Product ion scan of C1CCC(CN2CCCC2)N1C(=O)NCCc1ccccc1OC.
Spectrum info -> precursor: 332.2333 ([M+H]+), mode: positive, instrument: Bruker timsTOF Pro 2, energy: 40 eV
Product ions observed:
72.0809	78
84.0809	999
105.0704	88
112.0758	33
120.0572	23
135.0812	551
139.0868	28
141.1020	21
153.1391	25
155.1552	209
181.1341	77
261.1605	247
CCS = 178.3
